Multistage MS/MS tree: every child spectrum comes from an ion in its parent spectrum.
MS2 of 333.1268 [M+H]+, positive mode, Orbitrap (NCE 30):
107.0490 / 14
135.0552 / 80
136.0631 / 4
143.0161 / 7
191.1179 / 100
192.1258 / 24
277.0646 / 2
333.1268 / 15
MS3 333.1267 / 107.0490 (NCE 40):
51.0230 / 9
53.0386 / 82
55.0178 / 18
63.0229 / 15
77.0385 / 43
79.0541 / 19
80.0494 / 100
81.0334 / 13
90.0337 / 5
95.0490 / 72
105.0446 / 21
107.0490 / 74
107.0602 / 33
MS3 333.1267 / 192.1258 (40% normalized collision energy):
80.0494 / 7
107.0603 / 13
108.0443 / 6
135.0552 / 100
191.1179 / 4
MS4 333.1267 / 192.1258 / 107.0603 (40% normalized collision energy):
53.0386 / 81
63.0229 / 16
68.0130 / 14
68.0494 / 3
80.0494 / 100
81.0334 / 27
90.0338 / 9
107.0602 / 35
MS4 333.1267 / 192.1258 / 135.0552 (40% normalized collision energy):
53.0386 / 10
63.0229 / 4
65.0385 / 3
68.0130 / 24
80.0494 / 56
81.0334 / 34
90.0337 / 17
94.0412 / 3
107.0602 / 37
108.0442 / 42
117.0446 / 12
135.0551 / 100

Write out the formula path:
C17H21N2O3S+, minus C10H14N2O2S gives C7H7O+
C17H21N2O3S+, minus C6H5O2S gives C11H16N2O+, minus C5H9O gives C6H7N2+
C17H21N2O3S+, minus C6H5O2S gives C11H16N2O+, minus C4H9 gives C7H7N2O+
Formula	C17H20N2O3S
Name	N'-(4-butoxybenzylidene)benzenesulfonohydrazide
Smiles	C(C)CCOc1ccc(C=NNS(=O)(=O)c2ccccc2)cc1
